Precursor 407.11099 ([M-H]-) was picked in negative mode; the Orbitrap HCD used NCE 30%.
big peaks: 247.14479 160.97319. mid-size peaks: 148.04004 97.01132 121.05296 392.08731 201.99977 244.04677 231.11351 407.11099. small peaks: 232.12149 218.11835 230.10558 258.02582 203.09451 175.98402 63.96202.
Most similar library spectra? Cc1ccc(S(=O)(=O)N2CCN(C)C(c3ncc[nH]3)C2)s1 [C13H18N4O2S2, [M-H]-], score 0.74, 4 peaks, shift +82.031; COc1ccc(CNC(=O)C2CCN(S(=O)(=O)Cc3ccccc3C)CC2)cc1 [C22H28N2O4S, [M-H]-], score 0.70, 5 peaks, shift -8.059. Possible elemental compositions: C18H22FN4O2PS (-0.6 ppm), C10H26FN6O4PS2 (+1.0 ppm), C19H24N2O4S2 (+1.3 ppm), C15H20F3N4O4P (+2.1 ppm); 96 CHNOPSFCl formulas within 5 ppm. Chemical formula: C19H24N2O4S2. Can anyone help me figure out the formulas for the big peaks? 247.14479 C14H19N2O2-, 160.97319 C5H5O2S2-, 148.04004 C8H6NO2-, 121.05296 C7H7NO-, 97.01132 C5H5S-. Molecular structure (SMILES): C1CCN(S(=O)(=O)c2ccc(C)s2)CC1C(=O)Nc1ccc(OC)c(C)c1.
